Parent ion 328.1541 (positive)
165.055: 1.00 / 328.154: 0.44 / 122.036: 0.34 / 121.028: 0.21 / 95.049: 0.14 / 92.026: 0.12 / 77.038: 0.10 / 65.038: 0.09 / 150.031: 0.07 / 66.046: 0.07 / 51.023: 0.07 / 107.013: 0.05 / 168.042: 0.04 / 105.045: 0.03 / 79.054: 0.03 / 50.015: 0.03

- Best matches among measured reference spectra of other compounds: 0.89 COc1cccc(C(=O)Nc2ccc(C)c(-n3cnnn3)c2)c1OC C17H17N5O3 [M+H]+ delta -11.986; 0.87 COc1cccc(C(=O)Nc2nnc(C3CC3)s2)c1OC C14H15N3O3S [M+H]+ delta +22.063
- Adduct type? [M+H]+
- Possible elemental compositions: C19H21NO4 (-0.7 ppm), C11H25N3O6S (+1.3 ppm), C12H21N7O2S (-2.8 ppm), C20H17N5 (-4.8 ppm); 22 CHNOPSFCl formulas within 5 ppm
- Chemical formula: C19H21NO4
- Ring/double-bond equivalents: 10
- Give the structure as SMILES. COc1cccc(C(=O)NCC2Cc3ccccc3CO2)c1OC
- Instrument: Orbitrap ID-X, MSn scans merged into one pseudo-MS2
- Which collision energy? stepped or merged NCE 15/20/30/40/60
